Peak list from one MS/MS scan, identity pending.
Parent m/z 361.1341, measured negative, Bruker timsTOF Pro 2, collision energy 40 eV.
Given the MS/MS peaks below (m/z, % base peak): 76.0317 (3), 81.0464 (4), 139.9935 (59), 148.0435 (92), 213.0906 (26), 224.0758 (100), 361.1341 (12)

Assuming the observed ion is [M-H]-, M is 361.1341 + 1.0073 = 362.1414 Da.
91 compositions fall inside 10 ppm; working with C17H22N4O3S (+0.3 ppm; RDBE 9).
Formulas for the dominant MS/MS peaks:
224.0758 C11H14NO2S-, loss of C6H7N3O
148.0435 C5H10NO2S-, loss of C12H11N3O
81.0464 C4H5N2-, loss of C13H16N2O3S
76.0317 C6H4-, loss of C11H17N4O3S
The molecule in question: N-[(1-methyl-1H-pyrazol-5-yl)methyl]-4-(piperidine-1-sulfonyl)benzamide (C17H22N4O3S), SMILES Cn1nccc1CNC(=O)c1ccc(S(=O)(=O)N2CCCCC2)cc1.
